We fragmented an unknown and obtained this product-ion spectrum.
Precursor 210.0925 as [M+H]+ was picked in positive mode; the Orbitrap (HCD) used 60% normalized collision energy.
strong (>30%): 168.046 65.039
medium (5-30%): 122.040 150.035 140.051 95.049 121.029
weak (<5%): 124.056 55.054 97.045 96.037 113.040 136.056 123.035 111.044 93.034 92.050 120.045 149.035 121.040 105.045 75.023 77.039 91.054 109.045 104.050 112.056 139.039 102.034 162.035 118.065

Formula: C11H12FNO2
Smiles: O=C(O)c1ccc(F)c(N2CCCC2)c1
Name: 4-fluoro-3-(pyrrolidin-1-yl)benzoic acid
